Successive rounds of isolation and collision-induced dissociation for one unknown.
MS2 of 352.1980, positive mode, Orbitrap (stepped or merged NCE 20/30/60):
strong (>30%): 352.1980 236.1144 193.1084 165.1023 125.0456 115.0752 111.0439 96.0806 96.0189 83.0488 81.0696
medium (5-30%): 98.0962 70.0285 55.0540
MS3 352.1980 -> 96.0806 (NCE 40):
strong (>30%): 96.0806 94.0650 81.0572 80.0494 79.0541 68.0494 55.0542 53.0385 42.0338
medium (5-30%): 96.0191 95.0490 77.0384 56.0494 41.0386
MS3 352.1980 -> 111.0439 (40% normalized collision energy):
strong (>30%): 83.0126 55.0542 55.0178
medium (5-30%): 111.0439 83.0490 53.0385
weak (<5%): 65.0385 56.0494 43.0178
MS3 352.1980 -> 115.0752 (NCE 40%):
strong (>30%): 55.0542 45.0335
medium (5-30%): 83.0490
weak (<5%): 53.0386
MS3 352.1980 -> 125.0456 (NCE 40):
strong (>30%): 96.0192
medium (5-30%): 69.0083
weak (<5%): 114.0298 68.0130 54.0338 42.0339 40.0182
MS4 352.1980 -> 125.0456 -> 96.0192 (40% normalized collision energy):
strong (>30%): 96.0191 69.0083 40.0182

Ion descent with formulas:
C16H26N5O4+ -(C10H16N4O4)-> C6H10N+
C16H26N5O4+ -(C10H19N5O2)-> C6H7O2+
C16H26N5O4+ -(C10H15N5O2)-> C6H11O2+
C16H26N5O4+ -(C12H21NO3)-> C4H5N4O+ -(CH3N)-> C3H2N3O+
Which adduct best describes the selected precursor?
[M+H]+
What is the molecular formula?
C16H25N5O4
Inferred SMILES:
COC1(C(=O)NC2CCN(C(=O)c3cn[nH]n3)C(C)C2)CCCOC1
